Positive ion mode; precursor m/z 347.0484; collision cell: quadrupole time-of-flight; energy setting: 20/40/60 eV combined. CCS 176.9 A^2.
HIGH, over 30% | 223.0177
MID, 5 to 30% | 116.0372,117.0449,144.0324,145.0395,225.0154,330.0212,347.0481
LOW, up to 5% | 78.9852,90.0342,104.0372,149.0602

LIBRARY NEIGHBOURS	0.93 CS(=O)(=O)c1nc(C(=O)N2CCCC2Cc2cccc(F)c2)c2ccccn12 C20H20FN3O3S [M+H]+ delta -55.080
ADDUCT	[M+H]+
CANDIDATE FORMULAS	C11H11F5N2O3S (+0.2 ppm), C16H14ClF3OS (+1.5 ppm), C22H6F4 (+1.6 ppm), C11H14N4O5S2 (+1.6 ppm), C14H16FO5PS (-8.3 ppm); 134 CHNOPSFCl formulas within 10 ppm
FORMULA	C11H14N4O5S2
FRAGMENTS	330.0212 C11H12N3O5S2+, 223.0177 C9H7N2O3S+, 145.0395 C8H5N2O+, 117.0449 C7H5N2+, 116.0372 C7H4N2+, 78.9852 CH3O2S+
GROUPS	amide, sulfone, sulfonamide, pyridine, imidazole
SMILES	c1ccc2c(C(=O)NCCS(N)(=O)=O)nc(S(C)(=O)=O)n2c1
